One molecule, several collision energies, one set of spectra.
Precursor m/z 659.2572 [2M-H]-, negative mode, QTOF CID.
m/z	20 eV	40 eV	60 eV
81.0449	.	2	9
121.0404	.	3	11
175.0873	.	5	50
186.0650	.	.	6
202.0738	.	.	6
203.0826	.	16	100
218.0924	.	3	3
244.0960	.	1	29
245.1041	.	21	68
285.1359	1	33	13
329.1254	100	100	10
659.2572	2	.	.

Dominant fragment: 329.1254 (C16H17N4O4-) at low energy, 203.0826 (C11H11N2O2-) at high energy.
FRAGMENTS: 329.1254 C16H17N4O4-, 285.1359 C15H17N4O2-, 245.1041 C12H13N4O2-, 203.0826 C11H11N2O2-, 175.0873 C10H11N2O-, 121.0404 C6H5N2O-
FORMULA: C16H18N4O4
SMILES: CC(C)C(NC(=O)c1cncc(C(=O)O)c1)c1nc(C2CC2)no1
NAME: 5-{[1-(3-cyclopropyl-1,2,4-oxadiazol-5-yl)-2-methylpropyl]carbamoyl}pyridine-3-carboxylic acid
